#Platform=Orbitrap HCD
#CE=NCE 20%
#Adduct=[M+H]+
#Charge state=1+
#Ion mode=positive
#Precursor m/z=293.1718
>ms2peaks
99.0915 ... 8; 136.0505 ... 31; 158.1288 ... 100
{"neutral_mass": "292.1648", "candidate_formulas": "C13H20N6O2 (-0.9 ppm), C15H23F3O2 (-1.7 ppm), C18H22F2O (+2.2 ppm), C8H20F4N6O (+3.6 ppm), C12H24N2O6 (+3.7 ppm); 8 CHNOPSFCl formulas within 5 ppm", "formula": "C13H20N6O2", "fragments": "158.1288 C7H16N3O+; 136.0505 C6H6N3O+; 99.0915 C5H11N2+", "rdbe": "7", "smiles": "CNC(=O)CN1CCN(C(=O)Nc2ccnnc2C)CC1"}
